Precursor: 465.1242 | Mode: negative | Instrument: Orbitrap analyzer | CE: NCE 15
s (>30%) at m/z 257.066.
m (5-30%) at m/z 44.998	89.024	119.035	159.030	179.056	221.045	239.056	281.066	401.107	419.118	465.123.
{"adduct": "[M+HCOO]-", "formula": "C17H24O12", "np_class": "Terpenoids / Monoterpenoids / Iridoids monoterpenoids", "smiles": "COC(=O)C1=COC(OC2OC(CO)C(O)C(O)C2O)C2C3(C)OC3C(O)C12O", "name": "Sesamoside", "main_family": "Lamiaceae"}
